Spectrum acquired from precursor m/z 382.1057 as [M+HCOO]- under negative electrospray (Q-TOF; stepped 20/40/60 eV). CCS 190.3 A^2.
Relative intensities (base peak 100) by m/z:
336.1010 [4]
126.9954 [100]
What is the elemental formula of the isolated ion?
C18H21ClNO6-
Mass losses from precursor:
CH2O2 (formic acid from the adduct) to 336.1010
MolecularFormula:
C17H20ClNO4
How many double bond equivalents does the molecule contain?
8
Which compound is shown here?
N-[2-(2-chlorophenoxy)butyl]-5-(hydroxymethyl)-3-methylfuran-2-carboxamide
Top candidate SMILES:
CCC(CNC(=O)c1oc(CO)cc1C)Oc1ccccc1Cl
